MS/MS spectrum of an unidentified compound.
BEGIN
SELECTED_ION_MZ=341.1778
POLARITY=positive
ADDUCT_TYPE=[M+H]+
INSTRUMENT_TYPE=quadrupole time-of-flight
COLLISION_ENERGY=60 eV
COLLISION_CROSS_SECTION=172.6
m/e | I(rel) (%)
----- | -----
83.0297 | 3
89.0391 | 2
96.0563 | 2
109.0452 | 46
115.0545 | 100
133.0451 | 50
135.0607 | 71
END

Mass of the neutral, [M+H]+ basis: 341.1778 - 1.0073 = 340.1705 Da
Of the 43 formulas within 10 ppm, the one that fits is C19H21FN4O (+1.7 ppm, RDBE 11).
Observed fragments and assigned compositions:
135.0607 C9H8F+, loss of C10H14N4O
133.0451 C9H6F+, loss of C10H16N4O
115.0545 C9H7+, loss of C10H15FN4O
109.0452 C7H6F+, loss of C12H16N4O; fluorobenzyl
Spectrum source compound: O=C(N1CCC(Nc2cccnn2)CC1)C1(c2ccc(F)cc2)CC1, C19H21FN4O.
